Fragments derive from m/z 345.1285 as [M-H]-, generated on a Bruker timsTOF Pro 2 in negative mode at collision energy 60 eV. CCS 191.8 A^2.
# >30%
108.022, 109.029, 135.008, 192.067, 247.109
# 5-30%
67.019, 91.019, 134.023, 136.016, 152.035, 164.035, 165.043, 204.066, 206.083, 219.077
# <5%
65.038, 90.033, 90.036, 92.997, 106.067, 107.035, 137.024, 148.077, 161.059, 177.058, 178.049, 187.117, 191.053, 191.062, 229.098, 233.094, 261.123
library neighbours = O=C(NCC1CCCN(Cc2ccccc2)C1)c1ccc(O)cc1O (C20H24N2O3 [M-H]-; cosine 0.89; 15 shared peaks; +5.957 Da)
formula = C18H22N2O3S
smiles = O=C(NCC1CCN(Cc2cccs2)CC1)c1ccc(O)cc1O
